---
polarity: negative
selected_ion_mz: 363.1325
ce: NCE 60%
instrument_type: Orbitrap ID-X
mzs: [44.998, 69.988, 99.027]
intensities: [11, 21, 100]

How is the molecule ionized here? [M-H]-. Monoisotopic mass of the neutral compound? 364.1392. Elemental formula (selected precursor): C17H23N4OS2-. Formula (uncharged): C17H24N4OS2. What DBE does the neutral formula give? 8. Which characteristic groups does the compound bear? amide; tertiary amine; piperidine; thiophene. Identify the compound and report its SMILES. CCCc1nnsc1C(=O)NCCN1CCC(c2cccs2)CC1.
